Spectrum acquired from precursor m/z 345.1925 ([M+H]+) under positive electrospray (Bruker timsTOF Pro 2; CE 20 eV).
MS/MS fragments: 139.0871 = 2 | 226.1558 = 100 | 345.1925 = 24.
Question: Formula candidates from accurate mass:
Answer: C11H24N10OS (-0.9 ppm), C18H24N4O3 (+1.1 ppm), C13H30F2N4S2 (-8.1 ppm), C15H28N4O3S (-8.7 ppm), C13H22F2N8O (-9.4 ppm); 43 CHNOPSFCl formulas within 10 ppm
Question: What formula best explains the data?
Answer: C18H24N4O3
Question: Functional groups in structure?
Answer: tertiary amine; urea; benzene ring; piperazine; morpholine
Question: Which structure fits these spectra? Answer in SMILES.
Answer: CC(c1nc2ccccc2o1)N1CCN(C(=O)N2CCOCC2)CC1
